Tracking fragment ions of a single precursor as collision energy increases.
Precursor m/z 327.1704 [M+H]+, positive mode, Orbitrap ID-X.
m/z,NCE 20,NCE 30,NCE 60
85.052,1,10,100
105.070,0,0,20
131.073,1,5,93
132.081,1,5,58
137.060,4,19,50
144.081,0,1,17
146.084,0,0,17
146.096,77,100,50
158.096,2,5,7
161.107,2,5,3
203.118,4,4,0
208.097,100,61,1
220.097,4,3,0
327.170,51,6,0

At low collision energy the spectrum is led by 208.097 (C11H14NO3+); at high energy, 85.052 (C4H7NO+) takes over.
{"fragments": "208.097 C11H14NO3+, 146.096 C10H12N+, 146.084 C9H10N2+, 144.081 C10H10N+, 137.060 C8H9O2+, 132.081 C9H10N+, 131.073 C9H9N+, 105.070 C8H9+", "formula": "C19H22N2O3", "smiles": "COc1cccc(OCC(=O)N2CCN(C)c3ccccc3C2)c1"}
